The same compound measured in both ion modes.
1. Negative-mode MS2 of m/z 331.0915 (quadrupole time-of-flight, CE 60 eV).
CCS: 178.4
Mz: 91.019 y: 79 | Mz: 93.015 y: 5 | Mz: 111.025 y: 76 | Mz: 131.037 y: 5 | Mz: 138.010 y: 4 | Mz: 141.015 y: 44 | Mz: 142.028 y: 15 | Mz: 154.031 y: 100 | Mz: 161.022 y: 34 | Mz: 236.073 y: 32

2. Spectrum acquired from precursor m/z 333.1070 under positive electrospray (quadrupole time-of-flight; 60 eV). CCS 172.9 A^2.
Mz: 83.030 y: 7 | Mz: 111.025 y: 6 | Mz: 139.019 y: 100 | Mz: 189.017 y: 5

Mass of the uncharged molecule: 332.0988 from 331.0915 as [M-H]-; 332.0997 from 333.1070 as [M+H]+.
What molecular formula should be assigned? C14H15F3N2O4. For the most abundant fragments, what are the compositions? from the [M+H]+ precursor, 189.017 C8H4F3O2+; 139.019 C7H4FO2+; 83.030 C5H4F+. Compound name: 1-[4-(difluoromethoxy)-2-fluorobenzoyl]-4-hydroxypiperidine-4-carboxamide. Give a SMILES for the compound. NC(=O)C1(O)CCN(C(=O)c2ccc(OC(F)F)cc2F)CC1.
